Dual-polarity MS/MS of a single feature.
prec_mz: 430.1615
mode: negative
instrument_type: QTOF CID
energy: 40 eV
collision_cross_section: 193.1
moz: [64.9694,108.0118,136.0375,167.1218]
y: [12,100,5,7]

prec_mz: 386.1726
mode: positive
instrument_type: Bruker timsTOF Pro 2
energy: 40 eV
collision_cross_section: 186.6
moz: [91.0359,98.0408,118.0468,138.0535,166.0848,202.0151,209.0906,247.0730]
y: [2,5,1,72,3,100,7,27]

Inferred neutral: 385.1633 from 430.1615 as [M+HCOO]-; 385.1653 from 386.1726 as [M+H]+
What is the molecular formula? C15H26F3N3O3S. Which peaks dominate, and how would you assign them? from the [M+H]+ precursor, 209.0906 C8H12F3N2O+, 202.0151 C5H7F3NO2S+, 138.0535 C5H7F3N+. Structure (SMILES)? O=S(=O)(C1CN(C(=O)NCC2CC(C)(C)C2)CC1C(F)(F)F)N(C)C.
